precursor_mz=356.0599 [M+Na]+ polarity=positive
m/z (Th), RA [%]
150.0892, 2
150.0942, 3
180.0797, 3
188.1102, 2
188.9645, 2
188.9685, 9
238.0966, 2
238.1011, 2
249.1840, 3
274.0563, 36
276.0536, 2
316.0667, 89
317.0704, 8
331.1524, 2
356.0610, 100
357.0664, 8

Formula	C13H19NO5S2
Smiles	CC(C)CN(CCC(=O)O)C(=O)c1ccc(S(C)(=O)=O)s1
Instrument	Bruker timsTOF Pro 2
Collision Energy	20 eV
Ccs	188.6
